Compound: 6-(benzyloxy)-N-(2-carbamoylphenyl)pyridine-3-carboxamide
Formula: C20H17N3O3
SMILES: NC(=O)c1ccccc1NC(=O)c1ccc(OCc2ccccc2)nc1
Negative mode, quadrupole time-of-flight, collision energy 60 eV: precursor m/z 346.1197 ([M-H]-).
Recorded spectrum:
Major [> 30 %]: m/z 211.0518 208.0519
Moderate [5–30 %]: m/z 254.0581 237.0309 236.0463 209.0358 183.0561 182.0484 135.0205 115.0294 114.0350 93.0223 91.0301
Minor [≤ 5 %]: m/z 196.0429 161.0365 119.0243
